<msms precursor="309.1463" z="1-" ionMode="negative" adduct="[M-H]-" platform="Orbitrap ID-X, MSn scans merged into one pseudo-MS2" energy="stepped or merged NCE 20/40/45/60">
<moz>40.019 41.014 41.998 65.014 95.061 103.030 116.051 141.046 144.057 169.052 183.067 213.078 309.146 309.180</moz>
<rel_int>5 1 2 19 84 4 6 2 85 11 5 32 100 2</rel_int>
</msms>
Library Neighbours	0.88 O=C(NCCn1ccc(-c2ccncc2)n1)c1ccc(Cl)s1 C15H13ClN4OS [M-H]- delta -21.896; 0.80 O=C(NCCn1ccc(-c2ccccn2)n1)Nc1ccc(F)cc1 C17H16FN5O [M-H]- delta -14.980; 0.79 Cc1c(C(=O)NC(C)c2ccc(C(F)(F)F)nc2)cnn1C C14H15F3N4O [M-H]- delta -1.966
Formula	C16H18N6O
Precursor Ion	C16H17N6O-
Diagnostic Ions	41.998 = cyanate
Smiles	c1c(-c2ccccn2)n[nH]c1C(=O)NCCn1nc(C)cc1C
